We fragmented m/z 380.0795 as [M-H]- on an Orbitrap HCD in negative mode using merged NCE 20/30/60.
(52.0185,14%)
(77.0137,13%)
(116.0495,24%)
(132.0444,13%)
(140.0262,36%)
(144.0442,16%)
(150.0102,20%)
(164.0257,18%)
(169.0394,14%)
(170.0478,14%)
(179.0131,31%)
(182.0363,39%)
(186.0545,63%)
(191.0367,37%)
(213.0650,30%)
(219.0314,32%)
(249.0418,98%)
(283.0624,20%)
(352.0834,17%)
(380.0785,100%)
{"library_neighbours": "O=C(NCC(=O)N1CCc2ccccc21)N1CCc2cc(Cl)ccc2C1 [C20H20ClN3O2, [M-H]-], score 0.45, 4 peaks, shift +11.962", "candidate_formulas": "C12H13FN9O3P (+1.2 ppm), C13H20F5NO2S2 (+3.2 ppm), C20H16ClN3O3 (-3.3 ppm); 74 CHNOPSFCl formulas within 5 ppm", "formula": "C20H16ClN3O3", "precursor_ion": "C20H15ClN3O3-", "smiles": "CC(=O)C1=NN(c2cccc(Cl)c2C)C2C(=O)N(c3ccccc3)C(=O)C12"}
